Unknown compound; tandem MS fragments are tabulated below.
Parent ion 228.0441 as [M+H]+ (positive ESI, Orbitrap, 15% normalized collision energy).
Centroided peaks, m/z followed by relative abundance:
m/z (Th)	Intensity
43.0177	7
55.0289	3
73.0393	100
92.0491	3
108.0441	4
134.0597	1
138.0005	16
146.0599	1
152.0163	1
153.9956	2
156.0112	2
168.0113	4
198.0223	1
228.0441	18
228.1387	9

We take [M+H]+, so the intact neutral weighs 228.0441 - 1.0073 = 227.0368 Da.
10 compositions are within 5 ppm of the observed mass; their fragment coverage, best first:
C8H9N3O3S +1.6 ppm, 99%
C5H10FN3O4S -3.4 ppm, 76%
C6H3F2N7O +0.5 ppm, 12%
C16H5NO -1.3 ppm, 9%
Peak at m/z 138.0005: consistent with C6H4NOS+ from C8H9N3O3S, impossible for C5H10FN3O4S.
Fragment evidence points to C8H9N3O3S; deviation +1.6 ppm, 6 rings plus double bonds.
Candidate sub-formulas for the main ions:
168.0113 C7H6NO2S+, loss of CH4N2O
138.0005 C6H4NOS+, loss of C2H6N2O2
108.0441 C6H6NO+, loss of C2H4N2O2S
73.0393 C2H5N2O+, loss of C6H5NO2S
55.0289 C2H3N2+, loss of C6H7NO3S
43.0177 C2H3O+, loss of C6H7N3O2S
Product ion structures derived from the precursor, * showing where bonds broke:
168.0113 *CSc1ccccc1[N+](=O)[O-]
138.0005 *Sc1ccccc1[N+](*)=O
108.0441 *c1ccccc1[N+](*)=O
73.0393 *CC(=O)NN
Identify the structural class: Nitrobenzenes
The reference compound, C(=O)(CSc1ccccc1[N+](=O)[O-])NN, has the formula C8H9N3O3S.
